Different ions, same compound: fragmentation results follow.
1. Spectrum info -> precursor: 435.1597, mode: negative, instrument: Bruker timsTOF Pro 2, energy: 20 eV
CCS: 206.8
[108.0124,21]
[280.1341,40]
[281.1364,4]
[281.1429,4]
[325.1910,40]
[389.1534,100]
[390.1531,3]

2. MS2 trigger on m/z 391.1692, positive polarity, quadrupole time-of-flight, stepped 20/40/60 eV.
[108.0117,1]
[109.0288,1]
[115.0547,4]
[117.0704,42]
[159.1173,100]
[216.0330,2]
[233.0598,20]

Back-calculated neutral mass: 390.1615 from 435.1597 as [M+HCOO]-; 390.1619 from 391.1692 as [M+H]+.
Formula: C20H26N2O4S
Fragments: from the [M+H]+ precursor, 159.1173 C12H15+; 117.0704 C9H9+; 115.0547 C9H7+
Name: 5-(dimethylsulfamoyl)-2-methyl-N-[6-(propan-2-yl)-2,3-dihydro-1H-inden-1-yl]furan-3-carboxamide
Smiles: c1cc(C(C)C)cc2c1CCC2NC(=O)c1cc(S(=O)(=O)N(C)C)oc1C
